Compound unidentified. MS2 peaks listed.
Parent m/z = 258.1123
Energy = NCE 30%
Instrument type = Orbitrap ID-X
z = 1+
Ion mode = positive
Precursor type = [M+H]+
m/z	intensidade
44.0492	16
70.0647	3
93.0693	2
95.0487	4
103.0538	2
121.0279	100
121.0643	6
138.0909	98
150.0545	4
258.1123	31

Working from [M+H]+: M = 258.1123 - 1.0073 = 257.1050 Da.
Formula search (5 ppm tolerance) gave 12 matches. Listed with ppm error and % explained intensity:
C15H15NO3 -0.7 ppm, 100%
C6H17FN5O3P -1.1 ppm, 98%
C10H16ClN5O +2.7 ppm, 56%
C8H15N7OS -3.3 ppm, 56%
C9H16N5O2P +3.4 ppm, 100%
Coverage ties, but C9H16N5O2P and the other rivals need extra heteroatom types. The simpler C15H15NO3 is right (-0.7 ppm; RDBE 9).
Diagnostic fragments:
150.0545 C8H8NO2+, loss of C7H8O
138.0909 C8H12NO+, loss of C7H4O2
121.0643 C8H9O+, loss of C7H7NO2
121.0279 C7H5O2+, loss of C8H11NO
95.0487 C6H7O+, loss of C9H9NO2
44.0492 C2H6N+, loss of C13H10O3
Fragment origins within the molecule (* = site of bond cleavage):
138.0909 *N1CCC(c2ccco2)C1
121.0643 *CCC(C*)c1ccco1
121.0279 *C(=O)c1ccccc1O
95.0487 *c1ccccc1O
Conclusion: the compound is O=C(c1ccccc1O)N1CCC(c2ccco2)C1, formula C15H15NO3.
Can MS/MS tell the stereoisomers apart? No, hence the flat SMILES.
